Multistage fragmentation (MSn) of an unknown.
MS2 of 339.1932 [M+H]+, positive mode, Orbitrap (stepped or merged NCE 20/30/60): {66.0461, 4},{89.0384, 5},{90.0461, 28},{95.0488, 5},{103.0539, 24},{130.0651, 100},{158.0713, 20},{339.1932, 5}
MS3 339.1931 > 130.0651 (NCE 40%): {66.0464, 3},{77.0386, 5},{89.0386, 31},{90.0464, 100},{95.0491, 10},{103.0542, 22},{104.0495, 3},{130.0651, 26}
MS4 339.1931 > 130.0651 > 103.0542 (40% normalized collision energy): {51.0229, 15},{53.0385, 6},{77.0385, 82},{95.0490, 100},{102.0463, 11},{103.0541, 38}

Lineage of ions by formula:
C18H23N6O+ -(C9H15N5O)-> C9H8N+ -(CHN)-> C8H7+
What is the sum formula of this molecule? C18H22N6O. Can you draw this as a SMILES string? c1(CNC2CC(Cn3cccn3)CC2O)ccc(-n2ccnn2)cc1.
